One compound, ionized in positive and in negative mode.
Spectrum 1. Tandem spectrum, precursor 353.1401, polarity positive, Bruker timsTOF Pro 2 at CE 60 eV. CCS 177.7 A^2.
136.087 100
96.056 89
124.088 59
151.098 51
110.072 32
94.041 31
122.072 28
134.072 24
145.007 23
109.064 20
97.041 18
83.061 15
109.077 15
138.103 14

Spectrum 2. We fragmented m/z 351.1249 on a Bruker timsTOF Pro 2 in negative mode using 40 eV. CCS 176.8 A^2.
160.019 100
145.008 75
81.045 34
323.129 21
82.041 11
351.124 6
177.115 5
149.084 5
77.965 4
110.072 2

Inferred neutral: 352.1328 from 353.1401 as [M+H]+, 352.1322 from 351.1249 as [M-H]-
Q: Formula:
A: C14H20N6O3S
Q: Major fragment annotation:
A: from the [M-H]- precursor, 323.129 C13H19N6O2S-, 160.019 C4H6N3O2S-, 145.008 C4H5N2O2S-, 82.041 C3H4N3-, 81.045 C4H5N2-
Q: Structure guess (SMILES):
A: CCn1nccc1N1CCCC(NS(=O)(=O)c2ccnn2C)C1=O
